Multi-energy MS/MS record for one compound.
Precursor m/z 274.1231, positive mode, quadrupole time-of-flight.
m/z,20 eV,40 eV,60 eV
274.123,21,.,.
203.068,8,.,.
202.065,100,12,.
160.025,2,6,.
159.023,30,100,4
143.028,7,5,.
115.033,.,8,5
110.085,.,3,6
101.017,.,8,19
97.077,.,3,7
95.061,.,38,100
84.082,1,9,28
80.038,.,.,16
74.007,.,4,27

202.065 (C7H12N3O2S+) dominates at low energy and 95.061 (C5H7N2+) at high energy.
adduct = [M+H]+
fragments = 202.065 C7H12N3O2S+, 159.023 C5H7N2O2S+, 101.017 C3H5N2S+, 95.061 C5H7N2+, 84.082 C5H10N+, 80.038 C4H4N2+, 74.007 C2H4NS+
formula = C11H19N3O3S
smiles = Cc1nc(S(=O)(=O)N2CCOCC2(C)C)cn1C
name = 4-[(1,2-dimethyl-1H-imidazol-4-yl)sulfonyl]-3,3-dimethylmorpholine
